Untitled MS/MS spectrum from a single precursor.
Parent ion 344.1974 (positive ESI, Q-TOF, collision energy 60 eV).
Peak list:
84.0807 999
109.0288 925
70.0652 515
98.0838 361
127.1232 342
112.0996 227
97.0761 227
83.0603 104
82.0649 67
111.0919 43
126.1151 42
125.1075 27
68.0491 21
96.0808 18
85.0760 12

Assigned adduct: [M+H]+. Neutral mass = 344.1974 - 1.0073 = 343.1901 Da.
39 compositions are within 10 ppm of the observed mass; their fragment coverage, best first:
C19H25N3O3 +1.5 ppm, 99%
C16H26FN3O4 -1.8 ppm, 99%
C14H26ClN7O +4.0 ppm, 99%
C13H26N7O2P +4.6 ppm, 99%
Tied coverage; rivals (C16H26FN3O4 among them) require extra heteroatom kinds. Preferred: C19H25N3O3, +1.5 ppm, RDBE 9.
Main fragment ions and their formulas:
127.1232 C7H15N2+, loss of C12H11NO3
109.0288 C6H5O2+, loss of C13H21N3O
98.0838 C5H10N2+, loss of C14H16NO3
84.0807 C5H10N+, loss of C14H16N2O3
70.0652 C4H8N+, loss of C15H18N2O3
Substructures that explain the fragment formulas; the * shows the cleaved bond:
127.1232 *CCN1CCN(C)CC1
109.0288 *C(=O)c1ccoc1C
98.0838 *N1CCN(C)CC1
84.0807 *CCN(C)CC*
With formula C19H25N3O3, the structure that explains the spectrum is Cc1occc1C(=O)Nc1ccccc1OCCN1CCN(C)CC1.
